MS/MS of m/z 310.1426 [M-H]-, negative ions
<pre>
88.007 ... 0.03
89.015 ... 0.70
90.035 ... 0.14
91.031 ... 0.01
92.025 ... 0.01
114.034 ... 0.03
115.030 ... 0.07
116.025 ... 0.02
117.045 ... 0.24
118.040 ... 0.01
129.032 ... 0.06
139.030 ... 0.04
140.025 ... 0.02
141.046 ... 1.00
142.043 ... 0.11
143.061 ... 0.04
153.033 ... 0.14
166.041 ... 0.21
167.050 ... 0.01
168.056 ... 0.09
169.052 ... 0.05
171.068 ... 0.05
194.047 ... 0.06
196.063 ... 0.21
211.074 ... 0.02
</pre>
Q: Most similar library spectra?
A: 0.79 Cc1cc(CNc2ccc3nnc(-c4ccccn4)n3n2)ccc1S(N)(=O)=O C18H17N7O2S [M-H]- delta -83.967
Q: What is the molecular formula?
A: C15H17N7O
Q: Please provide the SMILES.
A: CC(C)NC(=O)CNc1ccc2nnc(-c3ccccn3)n2n1
Q: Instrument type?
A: Bruker timsTOF Pro 2
Q: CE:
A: 60 eV
Q: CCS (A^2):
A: 178.2
